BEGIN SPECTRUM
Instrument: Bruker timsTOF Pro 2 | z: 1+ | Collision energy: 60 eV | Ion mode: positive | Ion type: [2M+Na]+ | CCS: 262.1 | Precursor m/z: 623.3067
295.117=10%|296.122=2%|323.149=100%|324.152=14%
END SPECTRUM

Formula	C16H20N4O2
Fragments	323.149 C16H20N4NaO2+; 295.117 C14H16N4NaO2+
Smiles	COCC1(NC(=O)c2nc(C)n(-c3ccccc3)n2)CCC1
